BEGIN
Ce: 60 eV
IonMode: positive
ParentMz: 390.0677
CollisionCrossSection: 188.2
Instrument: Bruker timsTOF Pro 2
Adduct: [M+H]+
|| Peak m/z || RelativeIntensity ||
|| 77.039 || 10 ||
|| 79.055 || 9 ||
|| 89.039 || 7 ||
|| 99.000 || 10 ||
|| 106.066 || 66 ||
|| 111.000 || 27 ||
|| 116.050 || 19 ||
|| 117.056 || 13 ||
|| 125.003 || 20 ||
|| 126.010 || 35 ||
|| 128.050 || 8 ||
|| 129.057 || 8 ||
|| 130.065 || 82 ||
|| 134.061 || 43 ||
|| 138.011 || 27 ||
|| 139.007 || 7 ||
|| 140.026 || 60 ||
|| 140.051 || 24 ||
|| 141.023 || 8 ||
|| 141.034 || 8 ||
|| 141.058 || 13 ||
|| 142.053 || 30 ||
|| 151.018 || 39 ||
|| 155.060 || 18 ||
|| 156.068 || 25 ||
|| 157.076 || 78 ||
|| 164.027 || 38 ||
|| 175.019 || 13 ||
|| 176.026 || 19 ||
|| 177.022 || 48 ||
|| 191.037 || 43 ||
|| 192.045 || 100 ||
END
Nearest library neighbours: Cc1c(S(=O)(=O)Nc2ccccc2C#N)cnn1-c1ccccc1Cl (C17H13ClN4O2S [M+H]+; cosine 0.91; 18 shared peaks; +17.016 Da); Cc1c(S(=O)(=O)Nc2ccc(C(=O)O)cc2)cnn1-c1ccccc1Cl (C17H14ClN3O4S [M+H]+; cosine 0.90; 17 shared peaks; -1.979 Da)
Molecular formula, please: C18H16ClN3O3S
Identify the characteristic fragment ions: 77.039 = phenyl
Which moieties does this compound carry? aniline nitrogen; sulfonamide; benzene ring; pyrazole; aryl chloride
Predicted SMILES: Cc1c(S(=O)(=O)Nc2ccc3c(c2)COC3)cnn1-c1ccccc1Cl
Can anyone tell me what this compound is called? 1-(2-chlorophenyl)-N-(1,3-dihydro-2-benzofuran-5-yl)-5-methyl-1H-pyrazole-4-sulfonamide
